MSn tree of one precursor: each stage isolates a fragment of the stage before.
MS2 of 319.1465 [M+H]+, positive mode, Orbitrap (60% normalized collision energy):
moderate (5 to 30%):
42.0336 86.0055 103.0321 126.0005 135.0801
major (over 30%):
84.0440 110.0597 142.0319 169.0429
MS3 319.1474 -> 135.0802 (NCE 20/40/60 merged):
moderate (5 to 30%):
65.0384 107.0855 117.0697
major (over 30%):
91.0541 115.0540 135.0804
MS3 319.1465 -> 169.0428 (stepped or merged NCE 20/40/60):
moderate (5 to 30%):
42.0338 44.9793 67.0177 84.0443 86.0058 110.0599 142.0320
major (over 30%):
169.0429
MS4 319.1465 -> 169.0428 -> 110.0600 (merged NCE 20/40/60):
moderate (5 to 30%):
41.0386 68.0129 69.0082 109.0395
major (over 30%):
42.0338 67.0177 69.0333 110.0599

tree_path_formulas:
C17H23N2O2S+ -(C8H12N2OS)-> C9H11O+
C17H23N2O2S+ -(C10H14O)-> C7H9N2OS+ -(CHNS)-> C6H8NO+
{"formula": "C17H22N2O2S", "smiles": "Cc1ccc(C(C)C)c(OCCSc2nc(=O)cc(C)[nH]2)c1"}
